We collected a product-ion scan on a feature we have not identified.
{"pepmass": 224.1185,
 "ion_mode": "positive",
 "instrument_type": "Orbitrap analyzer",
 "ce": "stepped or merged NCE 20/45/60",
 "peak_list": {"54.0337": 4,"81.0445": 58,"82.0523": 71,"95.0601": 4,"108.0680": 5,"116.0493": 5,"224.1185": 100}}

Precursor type [M+H]+; M(neutral) = 224.1185 - 1.0073 = 223.1112 Da.
5 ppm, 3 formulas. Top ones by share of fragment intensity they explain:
C14H13N3 +1.2 ppm, 100%
C11H14FN3O -3.9 ppm, 100%
C6H17N5O2S +4.2 ppm, 51%
Tied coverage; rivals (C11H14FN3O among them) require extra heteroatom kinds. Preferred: C14H13N3, +1.2 ppm, RDBE 10.
Diagnostic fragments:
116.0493 C8H6N+, loss of C6H8N2
108.0680 C6H8N2+, loss of C8H6N
95.0601 C5H7N2+, loss of C9H7N
82.0523 C4H6N2+, loss of C10H8N
81.0445 C4H5N2+, loss of C10H9N
The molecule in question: Fadrozole (C14H13N3), SMILES N#Cc1ccc(C2CCCc3cncn32)cc1.
Chemical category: Organoheterocyclic compounds > Imidazopyridines
